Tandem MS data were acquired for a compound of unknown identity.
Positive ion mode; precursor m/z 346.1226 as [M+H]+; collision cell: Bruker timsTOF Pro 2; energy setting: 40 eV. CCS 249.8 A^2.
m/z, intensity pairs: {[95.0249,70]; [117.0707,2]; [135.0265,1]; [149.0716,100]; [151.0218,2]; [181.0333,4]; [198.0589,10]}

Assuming [M+H]+, subtracting the adduct gives 346.1226 - 1.0073 = 345.1153 Da for the neutral.
Mass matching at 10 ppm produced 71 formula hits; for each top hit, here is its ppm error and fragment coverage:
C10H19N9OS2 -0.2 ppm, 100%
C14H20FN3O4S -1.5 ppm, 100%
C17H19N3O3S +1.8 ppm, 100%
C12H14F3N7O2 -2.3 ppm, 100%
C13H19N3O8 -5.5 ppm, 100%
Fragment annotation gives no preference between C17H19N3O3S and C13H19N3O8; C17H19N3O3S is the formula (+1.8 ppm, RDBE 10).
Peak-by-peak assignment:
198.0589 C9H12NO2S+, loss of C8H8N2O
181.0333 C9H9O2S+, loss of C8H11N3O
149.0716 C8H9N2O+, loss of C9H11NO2S
95.0249 C4H3N2O+, loss of C13H17NO2S
Structural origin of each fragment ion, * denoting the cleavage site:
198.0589 *NCC1CS(=O)(=O)c2ccccc21
181.0333 *CC1CS(=O)(=O)c2ccccc21
149.0716 *C(=O)c1cnn(C2CCC2)c1
95.0249 *C(=O)c1cnn(*)c1
Output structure C1(n2cc(C(=O)NCC3CS(=O)(=O)c4ccccc43)cn2)CCC1, formula C17H19N3O3S.
